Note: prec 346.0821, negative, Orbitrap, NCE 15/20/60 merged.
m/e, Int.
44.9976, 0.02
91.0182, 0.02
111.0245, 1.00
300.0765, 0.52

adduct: [M+HCOO]-
candidate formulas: C13H11F4N3O (+0.2 ppm), C9H17ClFN3O5 (-0.6 ppm), C15H15ClF3N (-2.0 ppm), C11H16FN5S2 (+2.6 ppm), C10H21ClFN3S2 (-3.5 ppm); 24 CHNOPSFCl formulas within 5 ppm
formula: C13H11F4N3O
fragments: 300.0765 C13H10F4N3O-
smiles: Fc1ccc(OCCNc2cc(C(F)(F)F)ncn2)cc1
